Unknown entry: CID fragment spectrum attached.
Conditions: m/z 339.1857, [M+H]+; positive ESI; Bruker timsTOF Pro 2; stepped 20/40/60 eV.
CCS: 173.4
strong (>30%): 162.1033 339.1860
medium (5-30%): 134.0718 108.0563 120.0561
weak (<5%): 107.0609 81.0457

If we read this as [M+H]+, the neutral should be 339.1857 - 1.0073 = 338.1784 Da.
Formula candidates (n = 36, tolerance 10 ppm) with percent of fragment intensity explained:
C14H20F2N8 +1.6 ppm, 100%
C16H26N4O2S +2.3 ppm, 100%
C21H23FN2O -3.0 ppm, 100%
C13H22N8O3 -9.1 ppm, 100%
No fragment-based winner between C16H26N4O2S and C14H20F2N8; C16H26N4O2S is assigned (+2.3 ppm, RDBE 6).
Product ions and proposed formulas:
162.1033 C9H12N3+, loss of C7H15NO2S
134.0718 C7H8N3+, loss of C9H19NO2S
120.0561 C6H6N3+, loss of C10H21NO2S
108.0563 C5H6N3+, loss of C11H21NO2S
Substructures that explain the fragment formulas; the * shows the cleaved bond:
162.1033 *C1CCCN(c2cccnn2)C1
Record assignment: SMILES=CS(=O)(=O)C1CCCCC1NC1CCCN(c2cccnn2)C1; formula=C16H26N4O2S
Record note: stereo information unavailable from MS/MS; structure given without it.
